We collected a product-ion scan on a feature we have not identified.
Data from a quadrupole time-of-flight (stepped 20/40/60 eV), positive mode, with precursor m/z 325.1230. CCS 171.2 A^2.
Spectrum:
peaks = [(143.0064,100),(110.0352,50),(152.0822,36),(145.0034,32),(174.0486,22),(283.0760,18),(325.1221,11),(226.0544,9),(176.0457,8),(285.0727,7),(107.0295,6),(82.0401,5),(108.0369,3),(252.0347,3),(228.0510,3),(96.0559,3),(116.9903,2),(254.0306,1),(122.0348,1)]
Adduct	[M+H]+
Formula	C15H18ClFN4O
Name	1-[(2-chloro-6-fluorophenyl)methyl]-1-methyl-3-[1-(propan-2-yl)-1H-pyrazol-5-yl]urea
Smiles	CC(C)n1nccc1NC(=O)N(C)Cc1c(F)cccc1Cl
